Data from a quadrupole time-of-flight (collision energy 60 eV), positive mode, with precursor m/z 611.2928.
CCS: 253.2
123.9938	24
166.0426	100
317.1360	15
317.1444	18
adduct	[2M+Na]+
formula	C14H22N4OS
smiles	CC(Sc1nncn1C(C)C)c1ncc(C(C)(C)C)o1
